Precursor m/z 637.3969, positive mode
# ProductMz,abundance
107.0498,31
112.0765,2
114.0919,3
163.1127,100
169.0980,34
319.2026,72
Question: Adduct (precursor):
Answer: [2M+H]+
Question: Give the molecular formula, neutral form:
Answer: C18H26N2O3
Question: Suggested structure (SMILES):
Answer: CC(C)COc1ccc(CNC(=O)NC2CC3CCC2O3)cc1
Question: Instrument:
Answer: Bruker timsTOF Pro 2
Question: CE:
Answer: 40 eV
Question: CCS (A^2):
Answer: 269.6
